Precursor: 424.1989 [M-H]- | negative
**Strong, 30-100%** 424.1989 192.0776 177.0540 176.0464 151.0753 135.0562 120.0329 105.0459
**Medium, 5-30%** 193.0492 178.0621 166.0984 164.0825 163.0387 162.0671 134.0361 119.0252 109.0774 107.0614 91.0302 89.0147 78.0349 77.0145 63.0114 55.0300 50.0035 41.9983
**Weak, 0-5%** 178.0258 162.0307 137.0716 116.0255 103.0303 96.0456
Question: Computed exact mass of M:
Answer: 425.2063
Question: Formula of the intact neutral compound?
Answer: C22H27N5O4
Question: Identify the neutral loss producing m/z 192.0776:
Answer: C13H16N2O2
Question: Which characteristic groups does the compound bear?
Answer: amide; tertiary amine; benzene ring; morpholine; pyrimidine
Question: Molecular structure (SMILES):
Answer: Cn1c(=O)c2cc(C(=O)Nc3ccc(CCN4CCOCC4)cc3)n(C)c2n(C)c1=O
Question: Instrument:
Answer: Orbitrap ID-X, MSn scans merged into one pseudo-MS2
Question: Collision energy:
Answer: NCE 20/40/45/60 merged
